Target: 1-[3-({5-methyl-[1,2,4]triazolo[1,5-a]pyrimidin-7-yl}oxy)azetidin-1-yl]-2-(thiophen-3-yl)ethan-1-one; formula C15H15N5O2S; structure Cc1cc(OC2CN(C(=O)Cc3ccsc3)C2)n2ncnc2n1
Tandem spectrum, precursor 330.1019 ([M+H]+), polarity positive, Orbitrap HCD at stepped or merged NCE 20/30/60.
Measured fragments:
[56.0493]=1.00 [330.1019]=0.87 [151.0613]=0.24 [97.0104]=0.24 [123.0261]=0.16 [206.1036]=0.11 [180.0478]=0.11 [189.0770]=0.09 [109.0506]=0.07 [207.0876]=0.07 [125.0054]=0.03 [135.0261]=0.03 [232.0828]=0.03
